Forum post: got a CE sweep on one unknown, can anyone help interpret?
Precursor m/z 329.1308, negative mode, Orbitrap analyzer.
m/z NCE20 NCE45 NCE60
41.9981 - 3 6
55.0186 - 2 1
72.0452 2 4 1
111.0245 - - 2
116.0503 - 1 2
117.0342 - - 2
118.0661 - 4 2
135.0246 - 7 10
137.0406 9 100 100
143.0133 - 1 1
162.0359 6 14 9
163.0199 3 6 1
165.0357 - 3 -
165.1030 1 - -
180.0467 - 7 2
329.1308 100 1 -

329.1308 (C18H18FN2O3-) rules the low-energy spectrum, and 137.0406 (C8H6FO-) rules the high-energy one.
Question: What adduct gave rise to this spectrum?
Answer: [M-H]-
Question: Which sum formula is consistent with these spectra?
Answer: C18H19FN2O3
Question: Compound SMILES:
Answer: OCC(CNC(=O)C1Cc2cc(F)ccc2O1)Cc1cccnc1
